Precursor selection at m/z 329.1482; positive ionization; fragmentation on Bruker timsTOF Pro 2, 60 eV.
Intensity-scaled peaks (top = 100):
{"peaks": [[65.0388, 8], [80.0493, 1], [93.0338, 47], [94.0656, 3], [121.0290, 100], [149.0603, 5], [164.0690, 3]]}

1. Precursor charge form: [M+H]+
2. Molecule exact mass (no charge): 328.1399
3. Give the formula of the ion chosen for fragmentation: C16H20F3N2O2+
4. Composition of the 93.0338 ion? C6H5O+
5. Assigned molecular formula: C16H19F3N2O2
6. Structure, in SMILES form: CCOc1ccc(C(=O)NCC23CNCC2(C(F)(F)F)C3)cc1
